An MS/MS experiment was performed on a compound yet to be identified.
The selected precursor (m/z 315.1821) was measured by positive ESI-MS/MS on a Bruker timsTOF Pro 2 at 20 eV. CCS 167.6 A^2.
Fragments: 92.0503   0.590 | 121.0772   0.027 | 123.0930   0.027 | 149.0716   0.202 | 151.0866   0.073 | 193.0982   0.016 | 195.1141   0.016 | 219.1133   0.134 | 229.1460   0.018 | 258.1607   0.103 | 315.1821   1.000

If [M+H]+ is correct, the neutral compound is 315.1821 - 1.0073 = 314.1748 Da.
Mass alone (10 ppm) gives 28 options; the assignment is C17H22N4O2, error +1.7 ppm, RDBE 9.
Can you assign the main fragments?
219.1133 C12H15N2O2+, loss of C5H8N2
151.0866 C8H11N2O+, loss of C9H12N2O
149.0716 C8H9N2O+, loss of C9H14N2O
92.0503 C6H6N+, loss of C11H17N3O2
Fragment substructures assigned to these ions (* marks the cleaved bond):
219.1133 *C1OCCC1C(=O)N(C)Cc1cccnc1
151.0866 *C(=O)N(C)Cc1cccnc1
149.0716 *C(=O)N(C)Cc1cccnc1
92.0503 *Cc1cccnc1
The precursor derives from (2R,3R)-2-(1-ethyl-1H-pyrazol-5-yl)-N-methyl-N-[(pyridin-3-yl)methyl]oxolane-3-carboxamide (C17H22N4O2), SMILES c1cncc(CN(C)C(=O)C2CCOC2c2ccnn2CC)c1.
